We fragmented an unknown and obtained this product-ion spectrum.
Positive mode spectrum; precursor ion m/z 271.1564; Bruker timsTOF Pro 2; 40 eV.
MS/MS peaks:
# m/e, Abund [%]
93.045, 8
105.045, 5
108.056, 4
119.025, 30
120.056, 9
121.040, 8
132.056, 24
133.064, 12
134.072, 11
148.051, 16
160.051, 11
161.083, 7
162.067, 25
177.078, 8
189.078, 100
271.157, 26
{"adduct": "[M+H]+", "formula": "C15H18N4O", "smiles": "Cc1nnc2ccc(C(=O)N3CC4(CCCC4)C3)cn12"}
